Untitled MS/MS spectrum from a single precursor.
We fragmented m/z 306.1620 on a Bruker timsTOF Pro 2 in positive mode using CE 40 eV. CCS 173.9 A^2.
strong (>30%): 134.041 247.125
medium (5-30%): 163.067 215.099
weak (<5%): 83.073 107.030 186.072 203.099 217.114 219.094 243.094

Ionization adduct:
[M+H]+
Neutral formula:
C16H20FN3O2
Write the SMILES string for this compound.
CNC(=O)C1(COC)CCCN1Cc1ccc(C#N)c(F)c1
